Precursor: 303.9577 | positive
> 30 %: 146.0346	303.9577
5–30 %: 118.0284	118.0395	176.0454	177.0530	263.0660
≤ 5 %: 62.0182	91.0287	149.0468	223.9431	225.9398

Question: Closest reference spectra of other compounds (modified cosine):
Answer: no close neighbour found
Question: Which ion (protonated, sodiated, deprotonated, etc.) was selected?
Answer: [M+H]+
Question: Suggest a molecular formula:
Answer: C8H6IN3O2
Question: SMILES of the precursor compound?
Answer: COC(=O)c1cnc2n[nH]c(I)c2c1
Question: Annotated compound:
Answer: METHYL 3-IODO-1H-PYRAZOLO[3,4-B]PYRIDINE-5-CARBOXYLATE
Question: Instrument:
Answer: Orbitrap ID-X
Question: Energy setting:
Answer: NCE 20/45/60 merged
